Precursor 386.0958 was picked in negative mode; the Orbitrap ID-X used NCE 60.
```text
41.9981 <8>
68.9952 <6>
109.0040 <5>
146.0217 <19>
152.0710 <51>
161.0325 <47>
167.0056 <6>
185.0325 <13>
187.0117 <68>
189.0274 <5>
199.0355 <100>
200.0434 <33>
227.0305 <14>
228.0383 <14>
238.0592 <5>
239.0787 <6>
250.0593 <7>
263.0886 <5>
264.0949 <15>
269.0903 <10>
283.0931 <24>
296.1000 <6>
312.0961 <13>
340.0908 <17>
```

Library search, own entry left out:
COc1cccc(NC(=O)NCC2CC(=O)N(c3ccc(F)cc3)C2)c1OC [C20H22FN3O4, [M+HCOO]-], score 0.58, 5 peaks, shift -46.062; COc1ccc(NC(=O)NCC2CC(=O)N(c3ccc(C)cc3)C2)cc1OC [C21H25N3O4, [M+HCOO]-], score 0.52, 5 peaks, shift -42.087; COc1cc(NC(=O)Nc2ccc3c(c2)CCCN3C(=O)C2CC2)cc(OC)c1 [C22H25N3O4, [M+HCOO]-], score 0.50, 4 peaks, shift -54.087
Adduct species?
[M+HCOO]-
Possible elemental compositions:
C10H15ClF3N7O (-0.8 ppm), C11H18F6NO2P (-1.0 ppm), C15H14F3N3O3 (-3.3 ppm); 41 CHNOPSFCl formulas within 5 ppm
So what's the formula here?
C15H14F3N3O3
Calculated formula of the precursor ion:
C16H15F3N3O5-
RDBE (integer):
9
Translate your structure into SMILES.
O=C(Nc1ccc(C(F)(F)F)nc1)c1coc(C2CCOCC2)n1
